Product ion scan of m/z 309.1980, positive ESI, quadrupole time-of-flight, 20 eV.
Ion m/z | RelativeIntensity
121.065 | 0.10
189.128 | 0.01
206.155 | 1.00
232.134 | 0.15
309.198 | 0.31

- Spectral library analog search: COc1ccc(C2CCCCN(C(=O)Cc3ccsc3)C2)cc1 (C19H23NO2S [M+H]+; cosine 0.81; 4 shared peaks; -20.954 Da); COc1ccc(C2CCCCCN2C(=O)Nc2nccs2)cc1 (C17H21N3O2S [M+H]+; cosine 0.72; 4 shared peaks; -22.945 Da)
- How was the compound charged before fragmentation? [M+H]+
- If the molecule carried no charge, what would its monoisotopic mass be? 308.1900
- Based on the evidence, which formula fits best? C17H25FN2O2
- Functional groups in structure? methoxy; urea; benzene ring; piperidine
- Elucidated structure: c1(OC)ccccc1CC1CCN(C(=O)NCCCF)CC1
